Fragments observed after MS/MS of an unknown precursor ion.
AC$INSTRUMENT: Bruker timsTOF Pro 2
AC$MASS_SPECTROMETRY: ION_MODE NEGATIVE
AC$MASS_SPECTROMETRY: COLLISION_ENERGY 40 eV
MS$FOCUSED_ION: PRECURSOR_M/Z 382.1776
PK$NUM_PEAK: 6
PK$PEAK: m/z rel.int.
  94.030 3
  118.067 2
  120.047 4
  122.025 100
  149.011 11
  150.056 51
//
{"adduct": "[M-H]-", "formula": "C21H25N3O4", "smiles": "O=C(NC)c1ccc(CN(C)C(C)C(=O)Nc2ccc3c(c2)OCCO3)cc1", "name": "4-[({1-[(2,3-dihydro-1,4-benzodioxin-6-yl)carbamoyl]ethyl}(methyl)amino)methyl]-N-methylbenzamide"}
